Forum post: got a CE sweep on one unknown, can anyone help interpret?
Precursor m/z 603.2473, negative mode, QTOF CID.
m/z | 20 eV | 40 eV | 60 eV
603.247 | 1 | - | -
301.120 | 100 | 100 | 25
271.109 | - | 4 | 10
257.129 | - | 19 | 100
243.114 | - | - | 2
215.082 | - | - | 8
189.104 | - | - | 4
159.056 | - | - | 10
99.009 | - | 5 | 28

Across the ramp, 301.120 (C16H17N2O4-) is the base peak at the low end and 257.129 (C15H17N2O2-) at the high end.
- Which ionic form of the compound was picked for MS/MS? [2M-H]-
- Annotate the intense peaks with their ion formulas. 301.120 C16H17N2O4-, 271.109 C15H15N2O3-, 257.129 C15H17N2O2-, 99.009 C4H3O3-
- Formula: C16H18N2O4
- What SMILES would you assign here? O=C(O)C1CC(=O)N(c2cccc(N3CCCCC3=O)c2)C1
